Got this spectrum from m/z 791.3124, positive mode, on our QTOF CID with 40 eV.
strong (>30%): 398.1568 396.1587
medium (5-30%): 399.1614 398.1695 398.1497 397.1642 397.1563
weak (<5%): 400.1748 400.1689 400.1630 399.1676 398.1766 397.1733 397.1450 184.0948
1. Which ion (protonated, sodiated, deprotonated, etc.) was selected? [2M+H]+
2. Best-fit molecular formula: C21H22ClN5O
3. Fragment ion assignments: 396.1587 C21H23ClN5O+
4. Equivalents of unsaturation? 13
